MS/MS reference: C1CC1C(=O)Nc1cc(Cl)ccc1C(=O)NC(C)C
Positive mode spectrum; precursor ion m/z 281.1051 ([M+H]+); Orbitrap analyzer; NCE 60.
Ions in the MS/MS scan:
short, up to 5%	123.9948 [C6H3ClN+] 131.0729 [C9H9N+] 149.0153 204.0212 [C11H7ClNO+]
medium, 5 to 30%	41.0386 [C3H5+] 60.0807 [C3H10N+] 126.0104 [C6H5ClN+] 141.0572 [C10H7N+] 154.0053 [C7H5ClNO+] 176.0263 [C10H7ClN+] 179.9847 [C8H3ClNO2+]
tall, over 30%	69.0333 [C4H5O+]
